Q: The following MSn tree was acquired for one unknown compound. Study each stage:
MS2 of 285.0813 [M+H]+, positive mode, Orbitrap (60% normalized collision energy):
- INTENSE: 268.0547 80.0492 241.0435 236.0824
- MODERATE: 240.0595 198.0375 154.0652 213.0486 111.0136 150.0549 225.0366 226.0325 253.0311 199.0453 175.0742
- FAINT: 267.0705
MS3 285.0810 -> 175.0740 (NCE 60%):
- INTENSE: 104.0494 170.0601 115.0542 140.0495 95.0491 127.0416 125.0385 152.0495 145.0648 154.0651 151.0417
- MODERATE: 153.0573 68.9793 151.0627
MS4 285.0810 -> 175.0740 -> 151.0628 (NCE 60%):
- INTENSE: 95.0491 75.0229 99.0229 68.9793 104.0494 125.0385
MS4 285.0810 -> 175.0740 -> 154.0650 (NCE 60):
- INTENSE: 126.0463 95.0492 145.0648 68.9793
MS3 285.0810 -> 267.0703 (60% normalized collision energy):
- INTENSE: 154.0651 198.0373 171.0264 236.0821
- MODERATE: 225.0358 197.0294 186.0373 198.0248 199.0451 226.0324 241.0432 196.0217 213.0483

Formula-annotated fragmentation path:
C14H13N4OS+ -(C5H4NS)-> C9H9N3O+
C14H13N4OS+ -(H2O)-> C14H11N4S+
{"formula": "C14H12N4OS", "class": "Diazanaphthalenes / Benzodiazines", "smiles": "Nc1nc(=O)c2c(Sc3ccncc3)c(C)ccc2[nH]1", "name": "Nolatrexed"}
